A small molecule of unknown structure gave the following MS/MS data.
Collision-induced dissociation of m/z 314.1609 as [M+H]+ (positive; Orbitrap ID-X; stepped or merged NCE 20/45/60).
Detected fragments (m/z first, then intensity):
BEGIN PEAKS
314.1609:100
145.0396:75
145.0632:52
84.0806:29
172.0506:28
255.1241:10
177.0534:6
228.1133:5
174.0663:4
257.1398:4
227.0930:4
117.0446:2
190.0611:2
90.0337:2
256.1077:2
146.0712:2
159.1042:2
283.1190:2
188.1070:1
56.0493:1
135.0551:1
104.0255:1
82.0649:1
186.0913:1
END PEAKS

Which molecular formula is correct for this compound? C16H19N5O2. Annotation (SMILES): n1cn(-c2ccc(C(=O)N3CCCCC3C(=O)NC)cc2)cn1.
